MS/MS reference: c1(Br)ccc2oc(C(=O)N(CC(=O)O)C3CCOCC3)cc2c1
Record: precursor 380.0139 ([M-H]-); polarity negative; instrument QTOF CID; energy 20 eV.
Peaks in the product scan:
78.919 : 6 = Br-
194.945 : 17 = C8H4BrO-
208.961 : 80
222.940 : 8 = C9H4BrO2-
250.959 : 3
306.014 : 4 = C14H13BrNO2-
336.025 : 100 = C15H15BrNO3-
380.015 : 71 = C16H15BrNO5-
Ion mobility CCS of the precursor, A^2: 185.9
